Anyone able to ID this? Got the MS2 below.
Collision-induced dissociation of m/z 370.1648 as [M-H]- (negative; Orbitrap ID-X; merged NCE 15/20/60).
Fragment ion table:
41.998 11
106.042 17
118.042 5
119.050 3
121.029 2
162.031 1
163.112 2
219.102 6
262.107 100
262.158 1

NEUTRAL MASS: 371.1733
PRECURSOR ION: C21H24NO5-
FRAGMENTS: 262.107 C14H16NO4-, 219.102 C13H15O3-, 118.042 C8H6O-, 106.042 C7H6O-, 41.998 CNO-
DIAGNOSTIC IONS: 41.998 = cyanate
FORMULA: C21H25NO5
RDBE: 10
GROUPS: carboxylic acid; carbamate; benzene ring
SMILES: CC(C)(C)Oc1ccc(CC(NC(=O)OCc2ccccc2)C(=O)O)cc1
NAME: Z-TYR(TBU)-OH
